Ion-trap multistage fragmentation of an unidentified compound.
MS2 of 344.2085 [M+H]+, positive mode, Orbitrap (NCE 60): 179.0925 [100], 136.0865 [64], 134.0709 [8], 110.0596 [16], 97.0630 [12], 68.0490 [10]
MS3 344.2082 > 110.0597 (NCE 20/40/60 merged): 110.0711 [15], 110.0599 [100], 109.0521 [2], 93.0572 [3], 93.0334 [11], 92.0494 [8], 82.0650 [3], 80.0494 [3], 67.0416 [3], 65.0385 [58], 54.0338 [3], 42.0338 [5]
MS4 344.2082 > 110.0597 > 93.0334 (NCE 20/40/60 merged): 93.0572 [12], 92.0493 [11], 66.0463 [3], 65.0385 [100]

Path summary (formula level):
C18H26N5O2+ -(C12H18N4O)-> C6H8NO+ -(H3N)-> C6H5O+
- Neutral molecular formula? C18H25N5O2
- Compound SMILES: O(CC(C)C)c1cccc(NC(=O)NC2CCc3nc(C)nn3C2)c1
